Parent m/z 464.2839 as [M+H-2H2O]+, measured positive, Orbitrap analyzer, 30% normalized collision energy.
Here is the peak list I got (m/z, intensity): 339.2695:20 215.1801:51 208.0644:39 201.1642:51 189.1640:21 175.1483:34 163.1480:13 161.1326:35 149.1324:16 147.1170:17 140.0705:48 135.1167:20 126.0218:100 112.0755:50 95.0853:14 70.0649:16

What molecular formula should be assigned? C26H45NO6S
Elucidated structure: CC(CCC(=O)NCCS(=O)(=O)O)C1CCC2C3C(O)CC4CC(O)CCC4(C)C3CCC12C
Found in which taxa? Homo sapiens
